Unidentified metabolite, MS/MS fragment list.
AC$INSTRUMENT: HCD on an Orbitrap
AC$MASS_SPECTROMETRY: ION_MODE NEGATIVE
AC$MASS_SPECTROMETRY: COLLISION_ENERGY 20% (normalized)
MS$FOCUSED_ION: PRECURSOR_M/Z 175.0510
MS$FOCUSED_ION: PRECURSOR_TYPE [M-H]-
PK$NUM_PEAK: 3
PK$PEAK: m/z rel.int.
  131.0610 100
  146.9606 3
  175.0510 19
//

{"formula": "C9H8N2O2", "smiles": "Cc1cc(C(=O)O)c2[nH]ncc2c1"}
